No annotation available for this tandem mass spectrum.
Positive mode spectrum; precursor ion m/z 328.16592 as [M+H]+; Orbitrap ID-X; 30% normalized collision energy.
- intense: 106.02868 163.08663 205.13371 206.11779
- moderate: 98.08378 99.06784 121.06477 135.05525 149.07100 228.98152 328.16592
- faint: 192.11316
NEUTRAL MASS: 327.1583
PRECURSOR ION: C18H22N3O3+
FRAGMENTS: 206.11779 C12H16NO2+; 205.13371 C12H17N2O+; 163.08663 C9H11N2O+
FORMULA: C18H21N3O3
RDBE: 10
GROUPS: amide; benzene ring; pyridine
SMILES: Cc1ccc(OCC(=O)NCCCNC(=O)c2cccnc2)cc1
